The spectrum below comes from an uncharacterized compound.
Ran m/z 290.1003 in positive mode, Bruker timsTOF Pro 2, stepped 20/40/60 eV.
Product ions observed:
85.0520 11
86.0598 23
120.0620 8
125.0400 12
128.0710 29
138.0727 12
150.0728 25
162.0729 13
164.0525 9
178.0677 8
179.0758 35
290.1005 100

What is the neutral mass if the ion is [M+H]+? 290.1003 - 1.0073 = 289.0930 Da.
Neutral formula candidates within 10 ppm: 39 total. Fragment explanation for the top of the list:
C13H14F3NO3 +1.5 ppm, 81%
C10H15F4NO4 -2.4 ppm, 75%
C16H13F2NO2 +5.5 ppm, 81%
C13H17F2NO2S -6.2 ppm, 81%
Fragment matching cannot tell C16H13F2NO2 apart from C13H14F3NO3; the correct formula is C13H14F3NO3 (+1.5 ppm, RDBE 6).
Fragment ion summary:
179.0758 C7H11F2NO2+, loss of C6H4FO
164.0525 C6H8F2NO2+, loss of C7H7FO
162.0729 C7H10F2NO+, loss of C6H5FO2
150.0728 C6H10F2NO+, loss of C7H5FO2
138.0727 C5H10F2NO+, loss of C8H5FO2
128.0710 C6H10NO2+, loss of C7H5F3O
125.0400 C7H6FO+, loss of C6H9F2NO2
86.0598 C4H8NO+, loss of C9H7F3O2
85.0520 C4H7NO+, loss of C9H8F3O2
Parts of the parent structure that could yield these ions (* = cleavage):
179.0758 *CC(=O)N1CCC(O)(C(F)F)C1
164.0525 *C(=O)N1CCC(O)(C(F)F)C1
162.0729 *CC(=O)N1CCC(*)(C(F)F)C1
150.0728 *C(=O)N1CCC(*)(C(F)F)C1
ID: O=C(COc1ccccc1F)N1CCC(O)(C(F)F)C1  FORMULA: C13H14F3NO3
